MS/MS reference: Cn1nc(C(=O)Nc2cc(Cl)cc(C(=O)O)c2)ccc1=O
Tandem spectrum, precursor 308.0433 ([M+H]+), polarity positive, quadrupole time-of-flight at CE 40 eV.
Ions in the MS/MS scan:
81.045 9
95.013 25
99.001 10
109.029 31
109.040 49
126.012 11
137.035 100
170.001 28
Ion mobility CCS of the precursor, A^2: 179.6
